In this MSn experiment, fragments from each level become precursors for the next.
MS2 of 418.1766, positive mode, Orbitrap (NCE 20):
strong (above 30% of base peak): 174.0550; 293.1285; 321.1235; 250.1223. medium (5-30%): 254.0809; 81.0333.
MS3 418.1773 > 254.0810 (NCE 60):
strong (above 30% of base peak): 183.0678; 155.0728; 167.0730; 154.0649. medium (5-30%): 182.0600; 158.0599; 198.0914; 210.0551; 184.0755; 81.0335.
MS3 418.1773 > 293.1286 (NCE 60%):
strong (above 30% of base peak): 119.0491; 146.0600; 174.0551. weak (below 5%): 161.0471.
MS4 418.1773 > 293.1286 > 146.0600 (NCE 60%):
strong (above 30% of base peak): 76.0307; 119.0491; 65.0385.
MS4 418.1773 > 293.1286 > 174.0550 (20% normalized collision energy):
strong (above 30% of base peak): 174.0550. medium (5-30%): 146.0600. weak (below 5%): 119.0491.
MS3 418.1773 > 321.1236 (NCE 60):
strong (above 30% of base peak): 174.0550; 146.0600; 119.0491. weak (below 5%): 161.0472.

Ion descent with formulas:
C24H24N3O4+ -(C9H12N2O)-> C15H12NO3+
C24H24N3O4+ -(C6H7NO2)-> C18H17N2O2+ -(C9H9NO)-> C9H8NO+
C24H24N3O4+ -(C6H7NO2)-> C18H17N2O2+ -(C8H9N)-> C10H8NO2+
C24H24N3O4+ -(C5H7NO)-> C19H17N2O3+
PRECURSOR_TYPE: [M+H]+. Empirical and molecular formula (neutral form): C24H23N3O4. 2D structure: COc1ccc2cc(C(=O)NC(Cc3ccccc3)C(=O)NCc3ccco3)[nH]c2c1.
